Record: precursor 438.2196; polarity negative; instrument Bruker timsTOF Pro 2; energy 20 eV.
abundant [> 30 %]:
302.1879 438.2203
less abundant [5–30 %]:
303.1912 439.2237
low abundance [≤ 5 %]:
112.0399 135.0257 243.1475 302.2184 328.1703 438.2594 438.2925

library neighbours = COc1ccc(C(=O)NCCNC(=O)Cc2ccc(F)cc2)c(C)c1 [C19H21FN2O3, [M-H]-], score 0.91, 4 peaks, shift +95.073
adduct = [M-H]-
formula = C25H30FN3O3
smiles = CC1CC(NC(=O)C2CC(O)CN2C(=O)Cc2ccccc2F)CN1Cc1ccccc1
